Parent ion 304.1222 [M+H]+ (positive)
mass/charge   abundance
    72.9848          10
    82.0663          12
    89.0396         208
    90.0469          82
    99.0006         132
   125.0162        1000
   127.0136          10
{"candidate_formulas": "C14H17N5OS (-1.5 ppm), C9H17F4N5S (+2.8 ppm), C16H18ClN3O (+3.6 ppm), C12H24Cl2FNO2 (-6.2 ppm), C12H22N3O2PS (-7.0 ppm); 34 CHNOPSFCl formulas within 10 ppm", "formula": "C16H18ClN3O", "precursor_ion": "C16H19ClN3O+", "diagnostic_ions": "125.0162 = chlorobenzyl", "smiles": "Clc1cccc(CN2CCC(Oc3cnccn3)CC2)c1", "instrument": "Bruker timsTOF Pro 2", "collision_energy": "60 eV", "ccs": "177.3"}
